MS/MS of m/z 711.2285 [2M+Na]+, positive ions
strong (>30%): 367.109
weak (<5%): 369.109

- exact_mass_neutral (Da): 344.1195
- Molecular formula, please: C18H20N2O3S
- MS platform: Bruker timsTOF Pro 2
- Energy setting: 40 eV
- Collision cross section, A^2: 257.4
